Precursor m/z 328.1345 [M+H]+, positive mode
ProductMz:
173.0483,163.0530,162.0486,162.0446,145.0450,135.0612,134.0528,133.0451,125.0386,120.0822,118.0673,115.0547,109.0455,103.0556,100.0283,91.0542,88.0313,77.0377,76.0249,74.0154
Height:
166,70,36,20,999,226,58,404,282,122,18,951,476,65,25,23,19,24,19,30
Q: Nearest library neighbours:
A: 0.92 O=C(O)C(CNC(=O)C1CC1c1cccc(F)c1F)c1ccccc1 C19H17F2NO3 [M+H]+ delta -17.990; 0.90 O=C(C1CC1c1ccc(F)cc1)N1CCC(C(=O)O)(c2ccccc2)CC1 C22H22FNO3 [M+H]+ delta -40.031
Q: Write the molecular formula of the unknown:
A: C19H18FNO3
Q: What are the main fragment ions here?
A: 162.0486 C10H7FO+; 145.0450 C10H6F+; 135.0612 C9H8F+; 134.0528 C9H7F+; 133.0451 C9H6F+; 125.0386 C10H5+; 115.0547 C9H7+; 109.0455 C7H6F+
Q: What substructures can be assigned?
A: carboxylic acid, amide, benzene ring, aryl fluoride
Q: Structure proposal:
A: O=C(O)C(Cc1ccccc1)NC(=O)C1CC1c1ccc(F)cc1
Q: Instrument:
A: Bruker timsTOF Pro 2
Q: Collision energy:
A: 60 eV
Q: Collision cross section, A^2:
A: 257.6
